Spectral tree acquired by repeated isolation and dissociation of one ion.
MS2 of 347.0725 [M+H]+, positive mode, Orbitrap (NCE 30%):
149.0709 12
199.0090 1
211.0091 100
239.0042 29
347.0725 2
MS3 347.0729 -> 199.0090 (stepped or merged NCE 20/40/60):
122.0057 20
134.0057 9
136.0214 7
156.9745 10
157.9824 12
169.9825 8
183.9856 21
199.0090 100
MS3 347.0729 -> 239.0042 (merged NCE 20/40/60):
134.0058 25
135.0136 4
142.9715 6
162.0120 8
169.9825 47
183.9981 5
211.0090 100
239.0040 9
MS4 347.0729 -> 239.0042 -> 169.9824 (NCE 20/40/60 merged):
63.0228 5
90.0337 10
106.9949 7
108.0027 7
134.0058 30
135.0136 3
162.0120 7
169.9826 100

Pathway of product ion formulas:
C16H16ClN4OS+ -(C8H8N2O)-> C8H8ClN2S+
C16H16ClN4OS+ -(C6H8N2)-> C10H8ClN2OS+ -(C3H3NO)-> C7H5ClNS+
Elemental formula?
C16H15ClN4OS
Tentative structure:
CN(CC(=O)NCc1ccncc1)c1nc2c(Cl)cccc2s1
